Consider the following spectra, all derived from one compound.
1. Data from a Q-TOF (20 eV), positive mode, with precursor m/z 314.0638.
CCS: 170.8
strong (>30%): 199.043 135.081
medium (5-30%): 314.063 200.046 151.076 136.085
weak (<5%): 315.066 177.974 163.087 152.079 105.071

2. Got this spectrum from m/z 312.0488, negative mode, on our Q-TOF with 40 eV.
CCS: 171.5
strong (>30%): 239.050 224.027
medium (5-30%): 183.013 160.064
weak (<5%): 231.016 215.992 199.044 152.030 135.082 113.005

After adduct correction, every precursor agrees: 313.0565 from 314.0638 as [M+H]+, 313.0561 from 312.0488 as [M-H]-.
{"formula": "C12H15N3O3S2", "fragments": "from the [M+H]+ precursor, 199.043 C9H11O3S+; 135.081 C9H11O+", "smiles": "COc1cc(C)c(S(=O)(=O)Nc2nnc(C)s2)cc1C", "name": "4-methoxy-2,5-dimethyl-N-(5-methyl-1,3,4-thiadiazol-2-yl)benzene-1-sulfonamide"}
